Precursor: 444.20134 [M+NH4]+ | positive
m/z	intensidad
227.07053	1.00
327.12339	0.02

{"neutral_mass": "426.1679", "formula": "C24H26O7", "name": "3'-Angeloyloxy-4'-senecioyloxy-2',3'-dihydrooroselol", "smiles": "CC=C(C)C(=O)OC1c2c(ccc3ccc(=O)oc23)OC1C(C)(C)OC(=O)C=C(C)C", "instrument": "Orbitrap ID-X", "collision_energy": "NCE 15"}
